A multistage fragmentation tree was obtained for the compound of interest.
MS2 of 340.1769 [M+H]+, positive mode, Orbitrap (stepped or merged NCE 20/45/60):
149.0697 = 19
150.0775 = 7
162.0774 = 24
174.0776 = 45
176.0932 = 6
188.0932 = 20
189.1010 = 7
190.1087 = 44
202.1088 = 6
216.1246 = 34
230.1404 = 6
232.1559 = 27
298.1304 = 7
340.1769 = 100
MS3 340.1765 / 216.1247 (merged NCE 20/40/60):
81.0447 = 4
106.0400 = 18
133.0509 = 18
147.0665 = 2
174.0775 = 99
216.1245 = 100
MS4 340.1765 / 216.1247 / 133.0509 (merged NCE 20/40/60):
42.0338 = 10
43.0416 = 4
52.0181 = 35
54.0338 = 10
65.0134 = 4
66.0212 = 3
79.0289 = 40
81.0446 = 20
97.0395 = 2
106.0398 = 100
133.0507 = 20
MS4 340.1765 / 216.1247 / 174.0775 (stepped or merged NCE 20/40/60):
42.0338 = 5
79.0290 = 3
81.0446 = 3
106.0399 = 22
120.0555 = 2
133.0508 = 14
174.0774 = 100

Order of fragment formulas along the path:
C18H22N5O2+, minus C7H8O2 gives C11H14N5+, minus C5H9N gives C6H5N4+
C18H22N5O2+, minus C7H8O2 gives C11H14N5+, minus C3H6 gives C8H8N5+
1. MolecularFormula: C18H21N5O2
2. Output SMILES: CCCN(CC1COc2ccccc2O1)c1ncnc2c1ncn2C
